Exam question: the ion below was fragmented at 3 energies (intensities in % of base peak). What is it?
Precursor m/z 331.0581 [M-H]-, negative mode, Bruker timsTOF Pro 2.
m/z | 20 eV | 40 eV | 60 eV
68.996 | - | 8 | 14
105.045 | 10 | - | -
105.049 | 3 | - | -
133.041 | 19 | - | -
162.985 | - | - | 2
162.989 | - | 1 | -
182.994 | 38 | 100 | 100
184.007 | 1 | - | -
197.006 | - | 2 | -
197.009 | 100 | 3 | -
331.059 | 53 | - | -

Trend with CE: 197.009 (C6H5ClF3N2-) dominant early, 182.994 (C5H3ClF3N2-) dominant late.
{"formula": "C13H12ClF3N4O", "smiles": "Cc1c(Cl)c(C(F)(F)F)nn1CC(=O)NCc1cccnc1"}
